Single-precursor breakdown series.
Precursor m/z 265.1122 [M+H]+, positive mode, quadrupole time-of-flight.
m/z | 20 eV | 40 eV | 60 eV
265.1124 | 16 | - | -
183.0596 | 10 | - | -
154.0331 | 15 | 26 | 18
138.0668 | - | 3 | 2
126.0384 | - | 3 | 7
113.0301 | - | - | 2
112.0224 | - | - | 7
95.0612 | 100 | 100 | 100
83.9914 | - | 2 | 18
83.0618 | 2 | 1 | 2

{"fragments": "183.0596 C8H11N2OS+; 154.0331 C7H8NOS+; 95.0612 C5H7N2+; 83.9914 C3H2NS+", "formula": "C12H16N4OS", "smiles": "CC(C)c1nc(C(=O)NCc2cnn(C)c2)cs1"}
